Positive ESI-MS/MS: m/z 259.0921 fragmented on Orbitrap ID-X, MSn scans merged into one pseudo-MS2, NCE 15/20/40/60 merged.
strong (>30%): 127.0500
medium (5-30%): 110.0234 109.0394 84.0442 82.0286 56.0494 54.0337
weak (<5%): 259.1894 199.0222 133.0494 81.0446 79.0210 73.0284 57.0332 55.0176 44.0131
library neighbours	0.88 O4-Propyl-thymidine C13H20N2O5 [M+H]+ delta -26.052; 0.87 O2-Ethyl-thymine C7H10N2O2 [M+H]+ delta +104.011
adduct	[M+H]+
candidate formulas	C13H19ClOS (+1.2 ppm), C19H11F (+1.3 ppm), C10H14N2O6 (-1.4 ppm), C12H19O2PS (+1.9 ppm), C11H12F6 (+2.0 ppm); 14 CHNOPSFCl formulas within 5 ppm
formula	C10H14N2O6
fragments	127.0500 C5H7N2O2+; 110.0234 C5H4NO2+; 109.0394 C5H5N2O+
class	Pyrimidine nucleosides
groups	alcohol, pyrimidine
name	5-Methyluridine
smiles	Cc1cn(C2OC(CO)C(O)C2O)c(=O)[nH]c1=O
reported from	Ctenodiscus crispatus
